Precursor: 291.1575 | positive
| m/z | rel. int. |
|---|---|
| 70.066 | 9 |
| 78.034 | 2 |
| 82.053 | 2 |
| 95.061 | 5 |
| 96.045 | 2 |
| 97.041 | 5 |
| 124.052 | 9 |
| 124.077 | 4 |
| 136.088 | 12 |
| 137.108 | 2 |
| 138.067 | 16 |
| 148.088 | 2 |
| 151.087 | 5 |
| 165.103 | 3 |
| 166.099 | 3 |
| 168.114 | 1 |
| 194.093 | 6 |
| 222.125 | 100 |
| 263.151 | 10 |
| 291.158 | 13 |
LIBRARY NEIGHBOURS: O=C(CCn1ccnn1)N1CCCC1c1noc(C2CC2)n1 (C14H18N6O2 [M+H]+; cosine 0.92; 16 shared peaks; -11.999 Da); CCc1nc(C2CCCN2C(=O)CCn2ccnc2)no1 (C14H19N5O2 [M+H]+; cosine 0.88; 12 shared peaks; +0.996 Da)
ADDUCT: [M+H]+
CANDIDATE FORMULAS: C13H18N6O2 (+3.8 ppm), C8H19ClN10 (+6.7 ppm), C12H22N2O6 (+8.4 ppm), C10H19F5N4 (-9.5 ppm); 21 CHNOPSFCl formulas within 10 ppm
FORMULA: C13H18N6O2
FRAGMENTS: 222.125 C11H16N3O2+, 194.093 C9H12N3O2+, 151.087 C8H11N2O+, 138.067 C6H8N3O+, 136.088 C7H10N3+, 124.052 C5H6N3O+, 95.061 C5H7N2+, 70.066 C4H8N+
DIAGNOSTIC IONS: 70.066 = pyrrolinium (proline/pyrrolidine immonium)
SMILES: CCc1nc(C2CCCN2C(=O)CCn2ccnn2)no1
INSTRUMENT: Bruker timsTOF Pro 2
COLLISION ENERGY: 20/40/60 eV combined
